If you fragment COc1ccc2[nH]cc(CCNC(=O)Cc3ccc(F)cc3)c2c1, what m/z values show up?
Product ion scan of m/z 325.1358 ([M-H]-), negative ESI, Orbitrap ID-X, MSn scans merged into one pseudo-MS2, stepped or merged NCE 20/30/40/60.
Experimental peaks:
+++ (over 30%)	144.045, 174.080, 310.112, 325.135
++ (5 to 30%)	41.998, 109.045, 145.053, 157.053, 189.103
+ (up to 5%)	116.051, 118.030, 152.051, 189.067, 215.082
